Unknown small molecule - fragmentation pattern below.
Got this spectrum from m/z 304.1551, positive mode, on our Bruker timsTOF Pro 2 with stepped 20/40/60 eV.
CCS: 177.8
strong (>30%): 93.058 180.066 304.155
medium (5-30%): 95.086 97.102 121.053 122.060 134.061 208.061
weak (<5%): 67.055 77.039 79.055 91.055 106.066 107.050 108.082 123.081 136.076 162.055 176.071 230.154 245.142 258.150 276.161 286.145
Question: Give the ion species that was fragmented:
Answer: [M+H]+
Question: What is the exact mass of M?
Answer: 303.1471
Question: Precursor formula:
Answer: C17H22NO4+
Question: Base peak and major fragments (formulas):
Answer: 180.066 C9H10NO3+; 122.060 C7H8NO+; 93.058 C6H7N+
Question: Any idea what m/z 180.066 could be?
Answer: C9H10NO3+
Question: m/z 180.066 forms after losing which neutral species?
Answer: C8H12O
Question: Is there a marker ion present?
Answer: 77.039 = phenyl
Question: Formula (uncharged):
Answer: C17H21NO4
Question: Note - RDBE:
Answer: 8
Question: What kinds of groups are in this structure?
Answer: carboxylic acid; amide; benzene ring
Question: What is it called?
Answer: 2-[4-(cyclohept-4-ene-1-amido)-3-methylphenoxy]acetic acid
Question: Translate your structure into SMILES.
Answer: Cc1cc(OCC(=O)O)ccc1NC(=O)C1CCC=CCC1
